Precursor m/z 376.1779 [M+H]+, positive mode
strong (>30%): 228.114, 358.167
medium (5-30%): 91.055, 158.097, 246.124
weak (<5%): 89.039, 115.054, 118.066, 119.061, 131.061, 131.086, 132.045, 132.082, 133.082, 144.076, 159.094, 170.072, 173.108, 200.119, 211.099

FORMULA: C21H21N5O2
SMILES: Cc1nc(C(=O)Nc2cccc3c2C(=O)NC3)nn1-c1ccccc1C(C)C
INSTRUMENT: Bruker timsTOF Pro 2
COLLISION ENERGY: 40 eV
